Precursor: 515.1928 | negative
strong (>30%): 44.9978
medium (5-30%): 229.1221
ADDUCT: [M+HCOO]-
FORMULA: C26H30O8
PRECURSOR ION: C27H31O10-
NP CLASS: Terpenoids / Triterpenoids
SMILES: C1(c2ccoc2)OC(=O)C2OC23C1(C)CCC1C24COC(=O)CC2OC(C)(C)C4CC(=O)C13C
NAME: Limonin
REPORTED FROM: Citrus reticulata, Citrus medica, Citrus deliciosa, among others
INSTRUMENT: Orbitrap ID-X
COLLISION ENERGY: NCE 60%
